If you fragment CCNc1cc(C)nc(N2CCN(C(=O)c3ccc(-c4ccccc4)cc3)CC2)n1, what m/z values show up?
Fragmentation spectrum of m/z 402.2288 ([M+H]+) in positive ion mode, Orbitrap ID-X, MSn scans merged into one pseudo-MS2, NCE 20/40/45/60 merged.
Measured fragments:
(126.0463 6); (150.0463 19); (151.0541 9); (152.0619 100); (153.0698 52); (169.0648 8); (181.0648 98); (402.2286 17)
